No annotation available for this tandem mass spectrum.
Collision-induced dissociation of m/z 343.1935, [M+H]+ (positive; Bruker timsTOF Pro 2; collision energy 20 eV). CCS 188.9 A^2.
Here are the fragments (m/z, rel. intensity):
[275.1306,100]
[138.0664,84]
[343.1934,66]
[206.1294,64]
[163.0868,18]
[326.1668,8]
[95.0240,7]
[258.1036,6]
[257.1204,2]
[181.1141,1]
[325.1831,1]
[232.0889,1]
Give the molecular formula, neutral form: C19H23FN4O. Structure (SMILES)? O=C(c1ccnn1C1CCCC1)N1CCNCC1c1cccc(F)c1.
